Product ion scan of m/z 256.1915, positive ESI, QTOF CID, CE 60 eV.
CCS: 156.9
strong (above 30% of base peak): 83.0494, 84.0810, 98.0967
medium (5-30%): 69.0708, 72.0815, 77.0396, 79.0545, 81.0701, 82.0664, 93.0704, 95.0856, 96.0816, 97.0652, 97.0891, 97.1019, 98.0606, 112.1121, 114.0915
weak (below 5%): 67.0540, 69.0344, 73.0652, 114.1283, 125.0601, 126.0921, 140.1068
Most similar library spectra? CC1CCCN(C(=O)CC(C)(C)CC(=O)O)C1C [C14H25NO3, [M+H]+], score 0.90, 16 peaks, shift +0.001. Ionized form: [M+H]+. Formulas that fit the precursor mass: C14H25NO3 (+3.1 ppm), C12H22FN5 (-6.7 ppm), C7H22FN7O2 (+9.1 ppm). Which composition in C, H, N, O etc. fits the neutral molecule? C14H25NO3. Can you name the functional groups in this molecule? carboxylic acid, amide, pyrrolidine. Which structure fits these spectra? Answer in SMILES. CC(C)C1CCCN1C(=O)CC(C)(C)CC(=O)O.
